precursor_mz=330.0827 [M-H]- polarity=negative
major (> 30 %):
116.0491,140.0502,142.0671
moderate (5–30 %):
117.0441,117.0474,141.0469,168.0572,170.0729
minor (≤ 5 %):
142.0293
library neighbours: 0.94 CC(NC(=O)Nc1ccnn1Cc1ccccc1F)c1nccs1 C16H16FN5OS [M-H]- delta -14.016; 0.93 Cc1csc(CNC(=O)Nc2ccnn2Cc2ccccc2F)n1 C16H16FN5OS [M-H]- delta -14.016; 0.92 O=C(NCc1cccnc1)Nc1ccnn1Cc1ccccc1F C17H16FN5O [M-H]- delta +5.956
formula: C15H14FN5OS
fragments: 168.0572 C10H6N3-, 140.0502 C10H6N-
name: 3-{1-[(2-fluorophenyl)methyl]-1H-pyrazol-5-yl}-1-[(1,3-thiazol-2-yl)methyl]urea
smiles: O=C(NCc1nccs1)Nc1ccnn1Cc1ccccc1F
instrument: Bruker timsTOF Pro 2
collision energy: 60 eV
ccs: 196.3
